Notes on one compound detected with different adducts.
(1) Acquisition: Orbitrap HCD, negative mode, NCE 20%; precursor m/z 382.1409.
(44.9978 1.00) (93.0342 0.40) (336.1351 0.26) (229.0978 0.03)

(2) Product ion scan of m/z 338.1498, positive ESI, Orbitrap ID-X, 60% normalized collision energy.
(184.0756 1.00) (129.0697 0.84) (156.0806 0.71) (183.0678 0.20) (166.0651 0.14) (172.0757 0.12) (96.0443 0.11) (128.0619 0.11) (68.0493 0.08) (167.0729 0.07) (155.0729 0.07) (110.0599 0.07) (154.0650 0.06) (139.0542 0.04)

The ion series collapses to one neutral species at 337.1427 from 382.1409 as [M+HCOO]-, 337.1425 from 338.1498 as [M+H]+.
So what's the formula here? C19H19N3O3
Note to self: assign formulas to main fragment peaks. from the [M+H]+ precursor, 184.0756 C12H10NO+; 183.0678 C12H9NO+; 172.0757 C11H10NO+; 166.0651 C12H8N+; 156.0806 C11H10N+
Enter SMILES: Cc1noc(C)c1CC(=O)NCc1cccnc1Oc1ccccc1
Name: 2-(3,5-DIMETHYL-1,2-OXAZOL-4-YL)-N-[(2-PHENOXYPYRIDIN-3-YL)METHYL]ACETAMIDE
